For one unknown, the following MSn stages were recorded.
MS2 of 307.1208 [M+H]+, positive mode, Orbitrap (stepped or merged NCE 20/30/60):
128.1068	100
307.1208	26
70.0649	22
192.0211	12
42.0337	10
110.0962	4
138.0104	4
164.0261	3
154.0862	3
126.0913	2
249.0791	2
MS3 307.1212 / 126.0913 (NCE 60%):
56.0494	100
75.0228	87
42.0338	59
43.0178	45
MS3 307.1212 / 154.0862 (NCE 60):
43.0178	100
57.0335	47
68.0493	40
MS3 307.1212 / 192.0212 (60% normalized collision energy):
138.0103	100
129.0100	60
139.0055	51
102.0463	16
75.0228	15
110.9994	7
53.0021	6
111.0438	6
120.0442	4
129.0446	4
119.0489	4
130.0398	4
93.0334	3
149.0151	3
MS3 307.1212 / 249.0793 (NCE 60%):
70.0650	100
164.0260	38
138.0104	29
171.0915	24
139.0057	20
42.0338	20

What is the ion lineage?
C16H20ClN2O2+, minus C9H8ClNO gives C7H12NO+
C16H20ClN2O2+, minus C6H13NO gives C10H7ClNO+
C16H20ClN2O2+, minus C3H6O gives C13H14ClN2O+
1. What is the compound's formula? C16H19ClN2O2
2. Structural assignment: c1cc(Cl)ccc1-c1cc(CN2CC(C)OCC2C)on1
